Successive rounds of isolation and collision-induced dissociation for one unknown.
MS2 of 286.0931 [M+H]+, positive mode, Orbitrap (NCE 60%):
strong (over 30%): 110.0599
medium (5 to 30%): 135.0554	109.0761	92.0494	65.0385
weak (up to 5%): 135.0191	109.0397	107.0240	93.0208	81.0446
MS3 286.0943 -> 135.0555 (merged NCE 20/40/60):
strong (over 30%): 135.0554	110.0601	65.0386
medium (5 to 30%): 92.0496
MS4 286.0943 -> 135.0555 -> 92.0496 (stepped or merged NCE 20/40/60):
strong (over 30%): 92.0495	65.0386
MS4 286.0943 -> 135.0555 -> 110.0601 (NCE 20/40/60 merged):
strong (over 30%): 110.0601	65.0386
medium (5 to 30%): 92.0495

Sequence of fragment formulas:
C13H12N5O3+ -(C6H5N3O2)-> C7H7N2O+ -(CHNO)-> C6H6N+
Which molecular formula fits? C13H11N5O3
Any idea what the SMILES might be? O=C(NCc1ccccn1)Nc1nnc(-c2ccco2)o1
